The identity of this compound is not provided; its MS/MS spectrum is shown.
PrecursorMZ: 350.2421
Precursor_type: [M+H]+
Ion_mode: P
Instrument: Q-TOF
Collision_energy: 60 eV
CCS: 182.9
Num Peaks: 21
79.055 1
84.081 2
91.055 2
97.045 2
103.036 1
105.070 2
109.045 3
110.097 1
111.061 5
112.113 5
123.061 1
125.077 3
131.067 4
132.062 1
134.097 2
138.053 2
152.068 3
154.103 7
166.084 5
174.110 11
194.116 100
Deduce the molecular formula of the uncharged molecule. C17H30F3N3O. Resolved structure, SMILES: C1CC(NC(=O)CN2CCC(C(F)(F)F)C(C)(C)C2)CCN1CC.
